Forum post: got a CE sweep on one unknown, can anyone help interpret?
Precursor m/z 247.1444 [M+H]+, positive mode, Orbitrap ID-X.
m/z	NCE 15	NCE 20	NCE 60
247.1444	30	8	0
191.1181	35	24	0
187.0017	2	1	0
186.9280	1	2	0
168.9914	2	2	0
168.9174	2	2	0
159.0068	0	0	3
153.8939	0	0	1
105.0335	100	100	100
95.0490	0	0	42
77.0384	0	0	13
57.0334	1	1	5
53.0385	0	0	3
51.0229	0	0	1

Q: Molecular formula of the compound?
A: C14H18N2O2
Q: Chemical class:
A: Benzoic acids and derivatives
Q: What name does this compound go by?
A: Sunifiram
Q: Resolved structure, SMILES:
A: CCC(=O)N1CCN(C(=O)c2ccccc2)CC1
